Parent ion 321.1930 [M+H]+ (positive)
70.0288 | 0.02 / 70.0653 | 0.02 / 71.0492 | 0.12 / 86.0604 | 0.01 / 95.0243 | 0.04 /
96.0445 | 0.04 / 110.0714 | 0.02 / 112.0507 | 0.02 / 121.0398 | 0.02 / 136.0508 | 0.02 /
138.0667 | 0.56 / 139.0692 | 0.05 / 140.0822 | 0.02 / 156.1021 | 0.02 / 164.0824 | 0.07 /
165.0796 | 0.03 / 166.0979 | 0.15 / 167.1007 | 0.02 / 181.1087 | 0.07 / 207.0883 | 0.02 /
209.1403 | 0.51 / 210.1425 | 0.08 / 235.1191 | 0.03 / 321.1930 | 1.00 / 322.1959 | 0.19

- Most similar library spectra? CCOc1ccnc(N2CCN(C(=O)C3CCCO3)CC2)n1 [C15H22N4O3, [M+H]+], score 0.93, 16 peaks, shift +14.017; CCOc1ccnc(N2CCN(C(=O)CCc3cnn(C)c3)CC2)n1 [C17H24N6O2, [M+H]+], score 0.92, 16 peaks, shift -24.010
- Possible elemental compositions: C16H24N4O3 (+2.8 ppm), C14H26F2N4S (+3.4 ppm), C11H25ClN8O (+5.4 ppm), C11H22F2N8O (-8.6 ppm), C13H25F5N2O (-9.3 ppm); 19 CHNOPSFCl formulas within 10 ppm
- Give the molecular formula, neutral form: C16H24N4O3
- Assigned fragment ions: 209.1403 C10H17N4O+; 166.0979 C8H12N3O+; 138.0667 C6H8N3O+
- Double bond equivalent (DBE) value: 7
- Elucidated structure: CCOc1ccnc(N2CCN(C(=O)CC3CCCO3)CC2)n1
- What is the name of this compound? 1-[4-(4-ethoxypyrimidin-2-yl)piperazin-1-yl]-2-(oxolan-2-yl)ethan-1-one
- MS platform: Bruker timsTOF Pro 2
- Which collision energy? stepped 20/40/60 eV
- CCS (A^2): 170.3
